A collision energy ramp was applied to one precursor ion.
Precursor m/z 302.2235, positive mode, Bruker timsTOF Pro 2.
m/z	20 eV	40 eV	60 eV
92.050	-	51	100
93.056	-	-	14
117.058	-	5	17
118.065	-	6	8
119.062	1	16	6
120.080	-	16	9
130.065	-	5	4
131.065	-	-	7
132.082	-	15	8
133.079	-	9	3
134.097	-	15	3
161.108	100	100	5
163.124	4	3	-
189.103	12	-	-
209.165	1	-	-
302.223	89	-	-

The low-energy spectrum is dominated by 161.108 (C10H13N2+), the high-energy spectrum by 92.050 (C6H6N+).
Q: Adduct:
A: [M+H]+
Q: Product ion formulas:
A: 189.103 C11H13N2O+; 161.108 C10H13N2+; 134.097 C9H12N+; 132.082 C9H10N+; 120.080 C8H10N+; 119.062 C7H7N2+; 117.058 C8H7N+; 92.050 C6H6N+
Q: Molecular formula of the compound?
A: C18H27N3O
Q: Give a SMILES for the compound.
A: CCC1CCCCN1C(=O)CN(Cc1ccccn1)C1CC1
